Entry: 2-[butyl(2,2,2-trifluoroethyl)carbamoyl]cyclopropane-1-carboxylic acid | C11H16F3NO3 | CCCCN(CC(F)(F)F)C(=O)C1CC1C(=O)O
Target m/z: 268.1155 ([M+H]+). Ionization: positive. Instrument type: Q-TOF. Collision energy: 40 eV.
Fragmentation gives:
high (>30%): [96.0447 [C5H6NO+], 106.0106 [C3H2F2NO+], 113.0237 [C5H5O3+], 126.0164 [C3H3F3NO+], 146.0413 [C6H6F2NO+], 166.0481 [C6H7F3NO+], 174.0364 [C7H6F2NO2+], 194.0427 [C7H7F3NO2+]]
mid (5-30%): [85.0294 [C4H5O2+], 91.0359, 95.0130 [C5H3O2+], 98.0407, 100.0376 [C2H5F3N+], 110.0219 [C3H3F3N+], 118.0469 [C5H6F2N+], 138.0526 [C5H7F3N+]]
CCS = 155.0
